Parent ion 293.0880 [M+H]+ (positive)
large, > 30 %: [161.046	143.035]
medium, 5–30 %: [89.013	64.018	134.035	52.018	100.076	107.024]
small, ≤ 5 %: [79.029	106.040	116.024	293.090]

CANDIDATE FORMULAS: C12H12N4O5 (-0.2 ppm), C9H16ClF3N2O3 (+1.9 ppm), C13H16N4S2 (-3.1 ppm), C7H12F4N4O4 (+4.3 ppm), C11H16O9 (+4.4 ppm); 24 CHNOPSFCl formulas within 5 ppm
FORMULA: C12H12N4O5
CLASS: Pyrrolopyrimidine nucleosides and nucleotides
SMILES: N#Cc1cn(C2OC(CO)C(O)C2O)c2nc[nH]c(=O)c12
NAME: Jaspamycin
INSTRUMENT: Orbitrap ID-X, MSn scans merged into one pseudo-MS2
COLLISION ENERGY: NCE 15/20/40/60 merged
